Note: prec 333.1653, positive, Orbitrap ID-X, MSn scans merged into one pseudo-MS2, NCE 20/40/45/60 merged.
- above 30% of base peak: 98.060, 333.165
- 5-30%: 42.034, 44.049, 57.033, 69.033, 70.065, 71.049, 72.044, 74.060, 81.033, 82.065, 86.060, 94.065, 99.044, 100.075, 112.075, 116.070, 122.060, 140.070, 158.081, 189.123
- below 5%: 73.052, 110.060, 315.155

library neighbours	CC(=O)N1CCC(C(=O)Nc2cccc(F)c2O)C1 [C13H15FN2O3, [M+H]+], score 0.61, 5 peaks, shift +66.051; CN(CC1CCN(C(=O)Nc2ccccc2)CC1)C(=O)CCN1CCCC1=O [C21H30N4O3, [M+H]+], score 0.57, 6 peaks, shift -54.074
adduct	[M+H]+
candidate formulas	C15H23ClF2N4 (+0.3 ppm), C14H24N2O7 (-1.0 ppm), C15H22F6O (+1.6 ppm), C10H21ClN10O (-2.4 ppm), C15H25FN2O3S (+3.1 ppm); 24 CHNOPSFCl formulas within 5 ppm
formula	C14H24N2O7
rdbe	4
class	1,4-dioxanes
name	Spectinomycin
smiles	CNC1C(O)C(NC)C2OC3(O)C(=O)CC(C)OC3OC2C1O
reported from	Streptomyces spectabilis, Streptomyces netropsis, Streptomyces venezuelae
